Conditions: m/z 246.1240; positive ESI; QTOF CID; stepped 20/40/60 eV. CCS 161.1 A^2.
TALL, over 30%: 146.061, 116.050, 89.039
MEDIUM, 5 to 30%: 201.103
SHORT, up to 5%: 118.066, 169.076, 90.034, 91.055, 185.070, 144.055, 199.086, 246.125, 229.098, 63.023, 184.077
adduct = [M+H]+
formula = C13H15N3O2
smiles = COc1cc(C#N)ccc1CNC1(C(N)=O)CC1
name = 1-{[(4-cyano-2-methoxyphenyl)methyl]amino}cyclopropane-1-carboxamide
